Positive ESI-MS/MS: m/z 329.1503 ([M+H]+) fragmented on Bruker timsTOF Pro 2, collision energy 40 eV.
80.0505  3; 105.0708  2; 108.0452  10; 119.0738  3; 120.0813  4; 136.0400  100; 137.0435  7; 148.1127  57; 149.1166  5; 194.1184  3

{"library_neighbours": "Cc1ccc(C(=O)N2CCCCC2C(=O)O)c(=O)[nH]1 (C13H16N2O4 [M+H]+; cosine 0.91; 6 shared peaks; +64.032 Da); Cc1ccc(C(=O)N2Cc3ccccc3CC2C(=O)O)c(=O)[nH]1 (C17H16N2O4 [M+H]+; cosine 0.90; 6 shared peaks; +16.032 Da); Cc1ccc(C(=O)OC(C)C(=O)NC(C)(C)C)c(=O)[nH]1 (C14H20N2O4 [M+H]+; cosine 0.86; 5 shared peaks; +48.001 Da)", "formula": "C18H20N2O4", "fragments": "148.1127 C10H14N+; 136.0400 C7H6NO2+; 120.0813 C8H10N+; 108.0452 C6H6NO+", "smiles": "O=c1[nH]c(C)ccc1C(=O)N(CC)C(Cc1ccccc1)C(=O)O"}
